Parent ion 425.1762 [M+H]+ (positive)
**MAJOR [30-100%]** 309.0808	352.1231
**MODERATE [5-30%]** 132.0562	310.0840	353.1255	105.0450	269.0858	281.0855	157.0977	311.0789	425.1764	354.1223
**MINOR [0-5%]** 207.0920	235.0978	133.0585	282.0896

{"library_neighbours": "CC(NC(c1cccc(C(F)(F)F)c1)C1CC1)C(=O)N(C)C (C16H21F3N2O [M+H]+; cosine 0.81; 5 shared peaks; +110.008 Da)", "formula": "C21H24N6O2S", "fragments": "352.1231 C18H18N5OS+; 309.0808 C16H13N4OS+; 281.0855 C15H13N4S+; 269.0858 C14H13N4S+; 235.0978 C14H11N4+; 157.0977 C7H13N2O2+", "name": "N,N-dimethyl-2-(2-{[4-(2-methylphenyl)-5-(pyridin-4-yl)-4H-1,2,4-triazol-3-yl]sulfanyl}acetamido)propanamide", "smiles": "Cc1ccccc1-n1c(SCC(=O)NC(C)C(=O)N(C)C)nnc1-c1ccncc1", "instrument": "Bruker timsTOF Pro 2", "collision_energy": "40 eV", "ccs": "201.2"}
